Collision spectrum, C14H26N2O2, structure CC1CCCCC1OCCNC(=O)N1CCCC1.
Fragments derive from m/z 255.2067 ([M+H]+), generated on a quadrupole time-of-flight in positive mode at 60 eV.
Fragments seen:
Abundant, over 30%: 98.0604, 141.1029
Less abundant, 5 to 30%: 99.0559
Low abundance, up to 5%: 72.0813, 142.0863
CCS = 162.4
